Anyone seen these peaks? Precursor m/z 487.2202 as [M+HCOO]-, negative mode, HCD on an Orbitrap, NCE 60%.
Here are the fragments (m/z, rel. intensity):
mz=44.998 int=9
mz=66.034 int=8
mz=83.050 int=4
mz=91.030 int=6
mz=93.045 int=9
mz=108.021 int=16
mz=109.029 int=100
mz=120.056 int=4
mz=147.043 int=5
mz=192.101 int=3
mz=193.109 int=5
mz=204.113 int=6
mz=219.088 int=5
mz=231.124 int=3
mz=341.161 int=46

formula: C23H30N4O5
fragments: 204.113 C11H14N3O-, 147.043 C7H5N3O-, 109.029 C6H5O2-, 108.021 C4H2N3O-, 93.045 C5H5N2-, 91.030 C5H3N2-, 66.034 C4H4N-, 44.998 CHO2-
groups: amide, carbamate, benzene ring, piperidine, pyrazole
smiles: N(C(=O)C1CCCN(C(=O)OC(C)(C)C)C1)c1cnn(CC2COc3ccccc3O2)c1
